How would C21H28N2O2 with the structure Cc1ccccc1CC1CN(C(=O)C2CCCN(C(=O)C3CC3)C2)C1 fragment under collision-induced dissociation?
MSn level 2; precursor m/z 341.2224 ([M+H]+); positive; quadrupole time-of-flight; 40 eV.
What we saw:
INTENSE: [84.0809 [C5H10N+], 112.0759 [C6H10NO+], 145.1015 [C11H13+], 152.1073 [C9H14NO+], 273.1965 [C17H25N2O+]]
MODERATE: [69.0337 [C4H5O+], 105.0702 [C8H9+], 162.1281 [C11H16N+], 174.1278 [C12H16N+], 180.1020 [C10H14NO2+], 244.1697 [C16H22NO+]]
FAINT: [110.0601 [C6H8NO+], 117.0699 [C9H9+], 130.0781 [C10H10+], 143.0859 [C11H11+], 256.1691 [C17H22NO+]]
Ion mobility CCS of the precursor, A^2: 185.8
